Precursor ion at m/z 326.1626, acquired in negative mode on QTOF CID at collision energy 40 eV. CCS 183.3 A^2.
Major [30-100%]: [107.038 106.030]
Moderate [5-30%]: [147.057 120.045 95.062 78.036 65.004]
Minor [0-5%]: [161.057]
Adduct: [M-H]-
Neutral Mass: 327.1695
Precursor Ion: C17H20N5O2-
Fragments: 147.057 C8H7N2O-; 95.062 C5H7N2-; 65.004 C4HO-
Formula: C17H21N5O2
Rdbe: 10
Groups: amide; pyridine; pyrazole
Smiles: c1(C)cc(C)n(CCCNC(=O)c2cc(C)nc3onc(C)c23)n1
Name: N-[3-(3,5-dimethyl-1H-pyrazol-1-yl)propyl]-3,6-dimethyl-[1,2]oxazolo[5,4-b]pyridine-4-carboxamide
